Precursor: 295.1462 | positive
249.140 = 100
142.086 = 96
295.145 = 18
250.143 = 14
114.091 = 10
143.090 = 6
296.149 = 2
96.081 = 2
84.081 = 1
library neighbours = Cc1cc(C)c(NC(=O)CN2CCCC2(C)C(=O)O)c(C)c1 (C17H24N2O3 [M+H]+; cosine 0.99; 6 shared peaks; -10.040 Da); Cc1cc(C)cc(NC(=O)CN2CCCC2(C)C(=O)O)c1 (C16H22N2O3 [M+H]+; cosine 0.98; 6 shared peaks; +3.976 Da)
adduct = [M+H]+
candidate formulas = C8H19FN8OS (+0.9 ppm), C15H19FN2O3 (+3.2 ppm), C12H23FN2O3S (-8.2 ppm); 27 CHNOPSFCl formulas within 10 ppm
formula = C15H19FN2O3
name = 1-{[(2-fluoro-4-methylphenyl)carbamoyl]methyl}-2-methylpyrrolidine-2-carboxylic acid
smiles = N1(CC(=O)Nc2ccc(C)cc2F)CCCC1(C)C(=O)O
instrument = Bruker timsTOF Pro 2
collision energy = 20 eV
